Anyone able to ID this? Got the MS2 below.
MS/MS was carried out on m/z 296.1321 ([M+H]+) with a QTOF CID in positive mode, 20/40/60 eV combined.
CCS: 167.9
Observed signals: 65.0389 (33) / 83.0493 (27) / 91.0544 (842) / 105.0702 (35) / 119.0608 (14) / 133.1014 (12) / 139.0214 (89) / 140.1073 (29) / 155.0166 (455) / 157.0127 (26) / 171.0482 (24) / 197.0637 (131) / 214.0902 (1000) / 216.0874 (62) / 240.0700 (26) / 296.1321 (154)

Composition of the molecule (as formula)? C15H21NO3S
Compound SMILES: Cc1ccc(S(=O)(=O)CC(C)NC(=O)CC2CC2)cc1
